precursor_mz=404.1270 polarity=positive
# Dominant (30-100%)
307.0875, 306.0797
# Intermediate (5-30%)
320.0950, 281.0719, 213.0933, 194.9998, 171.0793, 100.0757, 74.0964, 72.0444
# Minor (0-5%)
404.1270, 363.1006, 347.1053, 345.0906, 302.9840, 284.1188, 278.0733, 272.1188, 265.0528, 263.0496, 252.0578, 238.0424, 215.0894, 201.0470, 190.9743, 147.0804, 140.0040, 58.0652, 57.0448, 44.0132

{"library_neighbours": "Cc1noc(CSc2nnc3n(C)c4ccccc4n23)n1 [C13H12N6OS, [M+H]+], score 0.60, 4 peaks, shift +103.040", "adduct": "[M+H]+", "formula": "C22H18ClN5O", "fragments": "320.0950 C19H15ClN3+; 306.0797 C18H13ClN3+", "name": "BET-BAY 002", "smiles": "Cc1nnc(CC2C=C(c3ccc(Cl)cc3)c3ccccc3-n3c(C)nnc32)o1", "instrument": "Orbitrap ID-X", "collision_energy": "NCE 45"}
